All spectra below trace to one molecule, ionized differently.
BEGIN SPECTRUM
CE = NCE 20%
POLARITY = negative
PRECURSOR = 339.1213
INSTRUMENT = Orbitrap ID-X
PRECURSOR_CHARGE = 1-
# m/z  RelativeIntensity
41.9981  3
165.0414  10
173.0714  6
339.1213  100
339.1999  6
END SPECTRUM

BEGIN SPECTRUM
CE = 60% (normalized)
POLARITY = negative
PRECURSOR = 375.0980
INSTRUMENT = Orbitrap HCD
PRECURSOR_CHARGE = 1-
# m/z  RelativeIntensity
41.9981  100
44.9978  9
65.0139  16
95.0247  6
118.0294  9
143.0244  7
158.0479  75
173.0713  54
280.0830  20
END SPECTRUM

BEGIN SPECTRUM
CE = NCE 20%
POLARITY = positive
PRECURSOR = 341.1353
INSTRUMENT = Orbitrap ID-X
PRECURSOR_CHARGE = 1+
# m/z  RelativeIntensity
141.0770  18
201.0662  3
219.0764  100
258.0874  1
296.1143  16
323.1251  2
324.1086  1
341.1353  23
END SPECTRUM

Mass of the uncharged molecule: 340.1286 from 339.1213 as [M-H]-, 340.1286 from 375.0980 as [M+Cl]-, 340.1280 from 341.1353 as [M+H]+.
formula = C16H16N6O3
fragments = from the [M+Cl]- precursor, 280.0830 C14H10N5O2-, 173.0713 C10H9N2O-, 158.0479 C7H4N5-, 65.0139 C3HN2-, 41.9981 CNO-
smiles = COc1cccc(-c2cc(C(=O)Nc3cnn(CC(N)=O)c3)[nH]n2)c1
